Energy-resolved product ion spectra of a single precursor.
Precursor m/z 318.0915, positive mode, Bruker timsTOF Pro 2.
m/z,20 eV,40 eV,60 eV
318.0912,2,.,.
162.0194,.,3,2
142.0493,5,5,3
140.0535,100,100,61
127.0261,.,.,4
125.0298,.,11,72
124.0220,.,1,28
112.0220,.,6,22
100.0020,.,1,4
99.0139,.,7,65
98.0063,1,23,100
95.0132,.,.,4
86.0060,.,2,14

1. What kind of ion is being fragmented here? [M+H]+
2. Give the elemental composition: C15H15N3O3S
3. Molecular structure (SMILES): CCC(C)(NC(=O)c1cc(-c2ccco2)on1)c1nccs1
